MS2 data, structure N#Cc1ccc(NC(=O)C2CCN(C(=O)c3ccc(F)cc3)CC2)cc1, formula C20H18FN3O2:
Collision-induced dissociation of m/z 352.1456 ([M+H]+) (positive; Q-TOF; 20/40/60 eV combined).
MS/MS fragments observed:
strong (>30%): 123.025 [C7H4FO+] 95.030 [C6H4F+]
medium (5-30%): 352.146 [C20H19FN3O2+] 206.098 [C12H13FNO+] 234.093 [C13H13FNO2+]
weak (<5%): 75.023 [C6H3+]
Ion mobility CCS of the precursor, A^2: 192.9
